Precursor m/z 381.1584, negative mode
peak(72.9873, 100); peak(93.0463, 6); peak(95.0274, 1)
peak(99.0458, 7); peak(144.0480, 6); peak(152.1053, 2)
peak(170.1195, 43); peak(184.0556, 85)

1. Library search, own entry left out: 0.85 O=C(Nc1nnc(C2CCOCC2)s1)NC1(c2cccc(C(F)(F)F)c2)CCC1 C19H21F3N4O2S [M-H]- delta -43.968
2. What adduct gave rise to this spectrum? [M-H]-
3. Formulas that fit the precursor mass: C16H27FO9 (+4.6 ppm), C17H26N4O4S (-4.7 ppm), C17H24ClFN6O (-7.2 ppm); 91 CHNOPSFCl formulas within 10 ppm
4. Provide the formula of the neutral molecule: C17H26N4O4S
5. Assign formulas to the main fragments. 184.0556 C7H10N3OS-, 170.1195 C9H16NO2-, 99.0458 C5H7O2-
6. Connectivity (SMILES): CC(NC(=O)Nc1nnc(C2CCOCC2)s1)C1CC(C(=O)O)C1(C)C
7. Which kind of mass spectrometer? Bruker timsTOF Pro 2
8. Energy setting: 60 eV
9. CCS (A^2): 201.6
